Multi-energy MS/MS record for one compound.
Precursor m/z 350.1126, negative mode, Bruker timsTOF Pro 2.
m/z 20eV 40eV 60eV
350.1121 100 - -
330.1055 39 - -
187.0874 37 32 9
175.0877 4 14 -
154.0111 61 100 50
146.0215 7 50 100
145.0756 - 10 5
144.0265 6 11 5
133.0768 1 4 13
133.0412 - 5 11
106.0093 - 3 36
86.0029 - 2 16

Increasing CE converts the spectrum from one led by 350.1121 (C17H15F3N3O2-) to one led by 146.0215 (C6H3F3N-).
Question: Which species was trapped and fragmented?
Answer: [M-H]-
Question: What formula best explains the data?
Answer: C17H16F3N3O2
Question: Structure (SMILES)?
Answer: Fc1c(NC(=O)C(C)Nc2cccc(NC(C)=O)c2)ccc(F)c1F
